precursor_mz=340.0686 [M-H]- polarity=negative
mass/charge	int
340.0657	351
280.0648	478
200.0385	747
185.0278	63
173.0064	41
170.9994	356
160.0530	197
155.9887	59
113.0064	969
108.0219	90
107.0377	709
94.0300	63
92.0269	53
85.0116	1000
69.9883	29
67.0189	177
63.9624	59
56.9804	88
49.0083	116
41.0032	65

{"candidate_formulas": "C15H19NO4S2 (+1.0 ppm), C21H9F2N3 (-1.7 ppm), C10H19F4NO3S2 (+4.8 ppm); 44 CHNOPSFCl formulas within 5 ppm", "formula": "C15H19NO4S2", "fragments": "200.0385 C8H10NO3S-, 185.0278 C8H9O3S-, 170.9994 C6H5NO3S-, 113.0064 C5H5OS-, 85.0116 C4H5S-, 67.0189 C4H3O-, 56.9804 C2HS-, 49.0083 C4H-", "smiles": "CCOc1ccc(S(=O)(=O)NCCSCc2ccco2)cc1", "instrument": "Orbitrap ID-X, MSn scans merged into one pseudo-MS2", "collision_energy": "merged NCE 20/30/40/60"}
